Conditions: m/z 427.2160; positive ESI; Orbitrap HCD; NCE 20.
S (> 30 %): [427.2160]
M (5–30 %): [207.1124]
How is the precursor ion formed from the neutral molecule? [M+H]+. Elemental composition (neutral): C23H30N4O2S. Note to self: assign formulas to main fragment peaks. 207.1124 C11H15N2O2+. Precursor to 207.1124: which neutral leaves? C12H16N2S. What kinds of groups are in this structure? imide, tertiary amine, benzene ring, piperazine. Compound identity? Perospirone. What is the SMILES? O=C1C2CCCCC2C(=O)N1CCCCN1CCN(c2nsc3ccccc23)CC1.
